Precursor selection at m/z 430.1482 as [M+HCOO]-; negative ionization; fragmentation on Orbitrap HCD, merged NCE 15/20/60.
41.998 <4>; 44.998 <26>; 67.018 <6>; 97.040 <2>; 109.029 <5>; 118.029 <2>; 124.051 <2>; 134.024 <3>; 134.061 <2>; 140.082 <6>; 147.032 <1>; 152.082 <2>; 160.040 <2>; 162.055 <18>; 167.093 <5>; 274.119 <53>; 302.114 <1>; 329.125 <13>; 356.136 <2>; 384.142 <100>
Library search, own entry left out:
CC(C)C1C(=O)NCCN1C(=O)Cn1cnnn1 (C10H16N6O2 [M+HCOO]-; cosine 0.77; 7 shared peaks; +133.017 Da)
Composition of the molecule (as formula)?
C17H19N7O4
What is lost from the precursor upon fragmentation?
CH2O2 (formic acid from the adduct) to 384.142
Do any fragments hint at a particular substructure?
41.998 = cyanate
Can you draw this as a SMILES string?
Cc1oc(-c2ccco2)nc1CC(=O)N1CCN(C(=O)Cn2cnnn2)CC1
